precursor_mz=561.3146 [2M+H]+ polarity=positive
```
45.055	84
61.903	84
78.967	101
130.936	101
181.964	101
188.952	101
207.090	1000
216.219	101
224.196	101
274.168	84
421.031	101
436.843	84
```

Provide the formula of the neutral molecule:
C13H20N4O3
Which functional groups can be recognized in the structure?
carboxylic acid; amide
Structure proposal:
CC(C)(C)n1cnc(C(=O)NC2(CC(=O)O)CCC2)n1
MS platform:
Bruker timsTOF Pro 2
Collision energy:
40 eV
CCS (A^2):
230.6
